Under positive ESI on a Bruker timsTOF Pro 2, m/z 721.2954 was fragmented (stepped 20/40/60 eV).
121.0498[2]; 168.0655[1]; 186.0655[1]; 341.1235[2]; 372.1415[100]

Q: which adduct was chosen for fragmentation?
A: [2M+Na]+
Q: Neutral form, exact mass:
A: 349.1525
Q: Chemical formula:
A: C18H23NO6
Q: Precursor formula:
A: C36H46N2NaO12+
Q: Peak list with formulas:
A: 372.1415 C18H23NNaO6+
Q: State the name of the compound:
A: 2-(4-{2-[2-methoxy-4-(prop-1-en-1-yl)phenoxy]acetyl}morpholin-2-yl)acetic acid
Q: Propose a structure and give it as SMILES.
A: CC=Cc1ccc(OCC(=O)N2CCOC(CC(=O)O)C2)c(OC)c1
